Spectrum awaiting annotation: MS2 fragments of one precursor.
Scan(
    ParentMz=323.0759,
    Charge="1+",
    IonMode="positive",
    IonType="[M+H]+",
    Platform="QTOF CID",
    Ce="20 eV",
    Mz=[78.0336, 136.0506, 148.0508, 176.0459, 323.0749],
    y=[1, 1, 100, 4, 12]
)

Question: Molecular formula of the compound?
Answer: C14H9F3N4O2
Question: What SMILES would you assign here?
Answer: O=C(Cn1nc2ccccn2c1=O)Nc1ccc(F)c(F)c1F
Question: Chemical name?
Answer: 2-{3-oxo-2H,3H-[1,2,4]triazolo[4,3-a]pyridin-2-yl}-N-(2,3,4-trifluorophenyl)acetamide
